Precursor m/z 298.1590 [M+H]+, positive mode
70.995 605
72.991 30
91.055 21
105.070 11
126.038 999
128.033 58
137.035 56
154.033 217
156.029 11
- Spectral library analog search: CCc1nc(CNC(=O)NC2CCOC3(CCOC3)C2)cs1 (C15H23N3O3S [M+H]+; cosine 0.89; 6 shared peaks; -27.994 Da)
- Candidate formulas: C14H20F5N (+0.4 ppm), C14H23N3O2S (+2.1 ppm), C13H25ClFNO3 (+3.4 ppm), C11H27N3O2S2 (-9.2 ppm), C14H20FN3O3 (+9.6 ppm); 20 CHNOPSFCl formulas within 10 ppm
- Molecular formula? C14H23N3O2S
- Identify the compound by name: N-tert-butyl-2-[2-(2-ethyl-1,3-thiazol-4-yl)acetamido]propanamide
- Assigned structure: CCc1nc(CC(=O)NC(C)C(=O)NC(C)(C)C)cs1
- MS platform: Bruker timsTOF Pro 2
- CE: 60 eV
- Collision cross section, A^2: 169.3
